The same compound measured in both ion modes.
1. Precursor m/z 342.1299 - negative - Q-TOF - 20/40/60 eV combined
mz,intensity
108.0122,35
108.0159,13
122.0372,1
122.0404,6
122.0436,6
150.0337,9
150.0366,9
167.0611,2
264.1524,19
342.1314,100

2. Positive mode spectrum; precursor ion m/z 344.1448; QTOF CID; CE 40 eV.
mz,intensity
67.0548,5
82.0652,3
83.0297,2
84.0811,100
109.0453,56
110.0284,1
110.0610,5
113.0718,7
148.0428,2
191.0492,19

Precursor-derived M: 343.1372 from 342.1299 as [M-H]-, 343.1375 from 344.1448 as [M+H]+.
Composition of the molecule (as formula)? C15H22FN3O3S. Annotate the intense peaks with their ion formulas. from the [M-H]- precursor, 264.1524 C14H19FN3O-, 150.0366 C8H5FNO-, 122.0404 C7H5FN-, 108.0122 C2H6NO2S-. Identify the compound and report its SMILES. CN(C1CCN(C(=O)NCc2ccc(F)cc2)CC1)S(C)(=O)=O. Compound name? N-[(4-fluorophenyl)methyl]-4-(N-methylmethanesulfonamido)piperidine-1-carboxamide.
